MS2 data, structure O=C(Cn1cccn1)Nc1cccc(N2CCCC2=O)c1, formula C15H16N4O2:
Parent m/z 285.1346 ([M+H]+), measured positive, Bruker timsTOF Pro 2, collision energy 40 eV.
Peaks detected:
<p m="81.045" h="999"/>;<p m="189.103" h="678"/>;<p m="177.103" h="286"/>;<p m="161.108" h="91"/>;<p m="106.065" h="80"/>;<p m="133.076" h="69"/>;<p m="121.076" h="61"/>;<p m="147.092" h="49"/>;<p m="145.077" h="48"/>;<p m="146.084" h="44"/>;
<p m="132.068" h="40"/>;<p m="159.092" h="39"/>;<p m="144.081" h="35"/>;<p m="148.064" h="34"/>;<p m="199.088" h="24"/>;<p m="171.091" h="24"/>
Collision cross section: 160.1
